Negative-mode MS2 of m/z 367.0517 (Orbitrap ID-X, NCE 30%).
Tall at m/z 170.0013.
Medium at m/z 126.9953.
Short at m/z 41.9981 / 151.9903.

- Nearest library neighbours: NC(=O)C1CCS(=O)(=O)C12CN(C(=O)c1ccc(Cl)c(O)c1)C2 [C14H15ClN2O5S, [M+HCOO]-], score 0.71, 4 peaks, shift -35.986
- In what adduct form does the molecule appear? [M-H]-
- Neutral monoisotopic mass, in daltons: 368.0598
- Identify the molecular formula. C16H17ClN2O4S
- Give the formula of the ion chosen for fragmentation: C16H16ClN2O4S-
- Can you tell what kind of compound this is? Benzene and substituted derivatives / Benzenesulfonamides
- Give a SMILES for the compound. COc1ccc(Cl)cc1C(=O)NCCc1ccc(S(N)(=O)=O)cc1
